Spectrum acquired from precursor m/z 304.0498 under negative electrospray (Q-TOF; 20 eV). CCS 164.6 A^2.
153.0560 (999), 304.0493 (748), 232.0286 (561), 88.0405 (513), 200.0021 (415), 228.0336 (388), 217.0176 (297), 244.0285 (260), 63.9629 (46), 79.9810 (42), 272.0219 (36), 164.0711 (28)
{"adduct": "[M-H]-", "formula": "C11H15NO7S", "rdbe": "5", "groups": "carboxylic acid; ester; methoxy; sulfonamide; furan", "name": "(2R)-2-[4-(methoxycarbonyl)-2,5-dimethylfuran-3-sulfonamido]propanoic acid", "smiles": "COC(=O)c1c(C)oc(C)c1S(=O)(=O)NC(C)C(=O)O"}
